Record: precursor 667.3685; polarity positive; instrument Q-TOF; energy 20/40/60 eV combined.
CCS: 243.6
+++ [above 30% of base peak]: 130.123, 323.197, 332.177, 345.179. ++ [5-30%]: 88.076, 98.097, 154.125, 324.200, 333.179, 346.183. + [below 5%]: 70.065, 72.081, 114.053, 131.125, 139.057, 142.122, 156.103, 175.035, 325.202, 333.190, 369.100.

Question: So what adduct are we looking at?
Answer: [2M+Na]+
Question: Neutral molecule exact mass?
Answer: 322.1893
Question: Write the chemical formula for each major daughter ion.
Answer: 345.179 C17H26N2NaO4+, 130.123 C7H16NO+, 98.097 C6H12N+
Question: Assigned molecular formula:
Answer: C17H26N2O4
Question: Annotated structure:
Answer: COc1cc(CCNC(=O)N2CCC(C)OC(C)C2)ccc1O
Question: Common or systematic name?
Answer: rac-(2R,7S)-N-[2-(4-hydroxy-3-methoxyphenyl)ethyl]-2,7-dimethyl-1,4-oxazepane-4-carboxamide
